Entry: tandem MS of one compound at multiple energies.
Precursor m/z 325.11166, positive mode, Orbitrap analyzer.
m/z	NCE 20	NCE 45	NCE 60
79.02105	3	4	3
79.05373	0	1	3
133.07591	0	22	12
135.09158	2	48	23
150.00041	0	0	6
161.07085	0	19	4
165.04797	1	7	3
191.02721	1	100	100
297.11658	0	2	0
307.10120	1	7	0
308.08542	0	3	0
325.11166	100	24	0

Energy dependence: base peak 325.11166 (C17H17N4OS+) at low CE -> 191.02721 (C9H7N2OS+) at high CE.
What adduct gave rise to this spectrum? [M+H]+. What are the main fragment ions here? 191.02721 C9H7N2OS+; 161.07085 C9H9N2O+; 135.09158 C8H11N2+; 133.07591 C8H9N2+. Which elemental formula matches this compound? C17H16N4OS. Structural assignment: Cc1nc2cc(NC(=O)c3ncnc4c3CCCC4)ccc2s1. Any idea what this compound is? N-(2-Methyl-1,3-benzothiazol-5-yl)-5,6,7,8-tetrahydroquinazoline-4-carboxamide.
